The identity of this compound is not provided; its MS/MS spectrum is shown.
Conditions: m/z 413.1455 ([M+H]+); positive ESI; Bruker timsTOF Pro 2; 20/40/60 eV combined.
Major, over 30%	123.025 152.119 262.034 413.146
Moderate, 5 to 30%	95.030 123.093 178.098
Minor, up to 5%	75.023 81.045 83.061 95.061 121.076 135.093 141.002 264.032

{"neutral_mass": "412.1369", "precursor_ion": "C21H22FN4O2S+", "fragments": "262.034 C13H9FNO2S+, 123.025 C7H4FO+, 95.030 C6H4F+", "formula": "C21H21FN4O2S", "rdbe": "13", "groups": "amide, benzene ring, piperidine, thiophene, imidazole, aryl fluoride", "smiles": "Cc1cc(NC(=O)c2cccc(F)c2)sc1C(=O)N1CCCC(c2ncc[nH]2)C1"}
